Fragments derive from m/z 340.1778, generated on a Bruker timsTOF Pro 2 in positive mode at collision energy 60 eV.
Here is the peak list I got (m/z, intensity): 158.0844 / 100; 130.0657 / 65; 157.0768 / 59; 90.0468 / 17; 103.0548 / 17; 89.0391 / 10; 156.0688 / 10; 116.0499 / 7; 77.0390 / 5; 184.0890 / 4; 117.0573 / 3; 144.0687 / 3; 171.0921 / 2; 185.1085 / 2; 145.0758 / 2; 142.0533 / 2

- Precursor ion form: [M+H]+
- Exact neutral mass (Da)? 339.1695
- Calculated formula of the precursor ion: C18H22N5O2+
- Annotate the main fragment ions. 158.0844 C10H10N2+; 157.0768 C10H9N2+; 130.0657 C9H8N+
- Peak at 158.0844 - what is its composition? C10H10N2+
- Interpret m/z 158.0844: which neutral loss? C8H12N3O2
- Which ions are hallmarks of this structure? 77.0390 = phenyl
- What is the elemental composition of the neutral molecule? C18H21N5O2
- rdbe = 11
- Structural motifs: tertiary amine, benzene ring, morpholine, imidazole
- Write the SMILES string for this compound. Cc1noc(C2C(C)OCCN2Cc2ccc(-n3ccnc3)cc2)n1
- Which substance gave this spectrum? (2R,3S)-4-{[4-(1H-imidazol-1-yl)phenyl]methyl}-2-methyl-3-(3-methyl-1,2,4-oxadiazol-5-yl)morpholine
